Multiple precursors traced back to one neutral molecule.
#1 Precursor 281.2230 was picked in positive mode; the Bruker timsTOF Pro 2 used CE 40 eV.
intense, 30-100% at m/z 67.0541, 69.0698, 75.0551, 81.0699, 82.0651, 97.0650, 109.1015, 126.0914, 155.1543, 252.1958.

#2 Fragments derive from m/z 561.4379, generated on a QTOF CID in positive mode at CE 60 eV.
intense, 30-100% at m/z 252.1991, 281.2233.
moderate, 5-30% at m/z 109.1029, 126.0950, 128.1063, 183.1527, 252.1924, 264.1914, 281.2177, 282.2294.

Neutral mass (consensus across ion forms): 280.2157 from 281.2230 as [M+H]+, 280.2153 from 561.4379 as [2M+H]+
- What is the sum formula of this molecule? C16H28N2O2
- What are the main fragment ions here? from the [2M+H]+ precursor, 252.1991 C15H26NO2+; 183.1527 C10H19N2O+; 109.1029 C8H13+
- Structure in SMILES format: O=C(NCCC1CCCCC1)C1NCC12CCOCC2
